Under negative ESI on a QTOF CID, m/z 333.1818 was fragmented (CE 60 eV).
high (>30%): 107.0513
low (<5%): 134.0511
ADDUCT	[M-H]-
FORMULA	C18H26N2O4
PRECURSOR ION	C18H25N2O4-
SMILES	C(=O)(O)C(CC)N1CCN(C(=O)C(C)Oc2ccccc2C)CC1
